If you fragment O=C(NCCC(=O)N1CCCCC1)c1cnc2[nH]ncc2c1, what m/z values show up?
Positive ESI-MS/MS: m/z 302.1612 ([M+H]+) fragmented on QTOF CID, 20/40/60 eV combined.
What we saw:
86.097 (36, C5H12N+), 91.029 (6), 118.040 (34, C6H4N3+), 140.107 (23, C8H14NO+), 146.035 (100, C7H4N3O+), 175.062 (5, C8H7N4O+), 217.073 (30, C10H9N4O2+), 302.163 (15, C15H20N5O2+)
